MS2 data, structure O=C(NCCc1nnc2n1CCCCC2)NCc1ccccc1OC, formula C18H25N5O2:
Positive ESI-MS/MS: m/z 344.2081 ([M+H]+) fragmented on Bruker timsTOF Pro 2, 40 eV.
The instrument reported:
207.1247=100[C10H15N4O+] 164.1188=22[C9H14N3+] 181.1454=7[C9H17N4+] 152.1187=6[C8H14N3+] 122.0721=3[C6H8N3+]
CCS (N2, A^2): 172.0
